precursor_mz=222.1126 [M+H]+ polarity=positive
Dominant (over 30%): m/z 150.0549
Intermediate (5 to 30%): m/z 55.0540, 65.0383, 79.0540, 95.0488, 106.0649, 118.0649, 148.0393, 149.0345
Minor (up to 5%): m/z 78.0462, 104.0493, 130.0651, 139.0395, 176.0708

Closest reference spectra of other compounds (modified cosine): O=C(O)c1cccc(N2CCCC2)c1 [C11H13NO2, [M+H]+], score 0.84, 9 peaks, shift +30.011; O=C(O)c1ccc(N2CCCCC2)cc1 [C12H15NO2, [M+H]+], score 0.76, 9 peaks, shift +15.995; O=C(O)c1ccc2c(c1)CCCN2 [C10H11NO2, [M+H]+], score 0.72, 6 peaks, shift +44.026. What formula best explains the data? C12H15NO3. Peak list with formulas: 150.0549 C8H8NO2+, 148.0393 C8H6NO2+, 79.0540 C6H7+, 65.0383 C5H5+, 55.0540 C4H7+. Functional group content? carboxylic acid; alcohol; aniline nitrogen; benzene ring; piperidine. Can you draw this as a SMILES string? O=C(O)c1ccc(N2CCC(O)CC2)cc1. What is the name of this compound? 4-(4-hydroxypiperidin-1-yl)benzoic acid. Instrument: Orbitrap ID-X. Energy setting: NCE 60%.
